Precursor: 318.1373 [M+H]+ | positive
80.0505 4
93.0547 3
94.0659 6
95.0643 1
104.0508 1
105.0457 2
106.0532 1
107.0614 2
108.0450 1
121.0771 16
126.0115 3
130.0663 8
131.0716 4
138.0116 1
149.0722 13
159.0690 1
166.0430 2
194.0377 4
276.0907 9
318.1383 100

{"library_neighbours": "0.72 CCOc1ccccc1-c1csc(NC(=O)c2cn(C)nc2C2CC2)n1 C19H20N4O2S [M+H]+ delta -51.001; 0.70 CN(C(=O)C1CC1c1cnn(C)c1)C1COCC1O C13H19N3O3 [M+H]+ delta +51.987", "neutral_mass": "317.1295", "formula": "C17H20ClN3O", "fragments": "276.0907 C14H15ClN3O+; 130.0663 C9H8N+; 94.0659 C6H8N+", "smiles": "CC(C)N(C(=O)C1CC1c1cnn(C)c1)c1ccc(Cl)cc1", "name": "N-(4-chlorophenyl)-2-(1-methyl-1H-pyrazol-4-yl)-N-(propan-2-yl)cyclopropane-1-carboxamide", "instrument": "Bruker timsTOF Pro 2", "collision_energy": "20/40/60 eV combined", "ccs": "182.4"}
